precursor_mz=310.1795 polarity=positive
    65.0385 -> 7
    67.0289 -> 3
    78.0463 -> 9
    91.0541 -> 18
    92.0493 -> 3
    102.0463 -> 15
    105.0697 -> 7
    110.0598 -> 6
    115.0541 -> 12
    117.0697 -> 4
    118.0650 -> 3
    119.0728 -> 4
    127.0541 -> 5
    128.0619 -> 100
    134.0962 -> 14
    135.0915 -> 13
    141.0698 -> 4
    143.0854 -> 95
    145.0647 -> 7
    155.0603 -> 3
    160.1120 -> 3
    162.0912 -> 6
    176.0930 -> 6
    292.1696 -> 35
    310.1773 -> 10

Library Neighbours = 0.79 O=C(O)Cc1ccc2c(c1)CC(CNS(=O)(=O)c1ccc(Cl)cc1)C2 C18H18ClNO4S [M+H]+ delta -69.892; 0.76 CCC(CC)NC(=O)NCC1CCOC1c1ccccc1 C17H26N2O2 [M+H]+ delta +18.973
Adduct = [M+H]+
Formula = C20H23NO2
Smiles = Cc1cccc(CC(=O)NCC2(O)CCc3ccccc3C2)c1
Instrument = Orbitrap ID-X, MSn scans merged into one pseudo-MS2
Collision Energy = stepped or merged NCE 15/20/40/45/60
